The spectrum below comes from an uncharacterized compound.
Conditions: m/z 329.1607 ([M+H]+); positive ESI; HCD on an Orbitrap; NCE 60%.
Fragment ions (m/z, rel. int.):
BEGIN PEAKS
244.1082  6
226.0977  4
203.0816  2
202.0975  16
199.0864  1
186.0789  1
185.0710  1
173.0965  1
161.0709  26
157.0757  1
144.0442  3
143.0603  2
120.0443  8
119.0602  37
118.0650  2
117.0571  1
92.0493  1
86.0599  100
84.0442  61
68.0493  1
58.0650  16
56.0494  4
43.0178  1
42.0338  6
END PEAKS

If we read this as [M+H]+, the neutral should be 329.1607 - 1.0073 = 328.1534 Da.
Neutral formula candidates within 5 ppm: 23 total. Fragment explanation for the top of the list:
C17H20N4O3 -0.4 ppm, 100%
C12H21ClN8O +2.3 ppm, 92%
C10H20N10OS -2.4 ppm, 92%
C11H21N8O2P +2.8 ppm, 100%
C10H17FN10O2 +4.3 ppm, 100%
Parsimony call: C17H20N4O3 (-0.4 ppm, RDBE 10) beats C11H21N8O2P, which covers the fragments equally but needs more heteroatom kinds.
Here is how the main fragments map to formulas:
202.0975 C11H12N3O+, loss of C6H9NO2
161.0709 C9H9N2O+, loss of C8H12N2O2
86.0599 C4H8NO+, loss of C13H13N3O2
84.0442 C4H6NO+, loss of C13H15N3O2
58.0650 C3H8N+, loss of C14H13N3O3
Structure: Cc1cc(=O)nc(-c2ccc(NC(=O)CC3COCCN3)cc2)[nH]1 (C17H20N4O3).
